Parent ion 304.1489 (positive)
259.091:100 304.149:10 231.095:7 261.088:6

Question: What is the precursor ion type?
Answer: [M+H]+
Question: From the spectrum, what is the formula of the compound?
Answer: C16H21N3OS
Question: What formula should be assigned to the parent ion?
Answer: C16H22N3OS+
Question: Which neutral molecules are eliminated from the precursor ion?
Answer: C2H7N (dimethylamine or ethylamine) to 259.091
Question: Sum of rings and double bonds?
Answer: 8
Question: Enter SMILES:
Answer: Cc1cc(C)cc(-n2ccnc2SC(C)C(=O)N(C)C)c1
Question: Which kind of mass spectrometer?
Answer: Bruker timsTOF Pro 2
Question: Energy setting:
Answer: 20 eV
Question: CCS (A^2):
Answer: 174.6
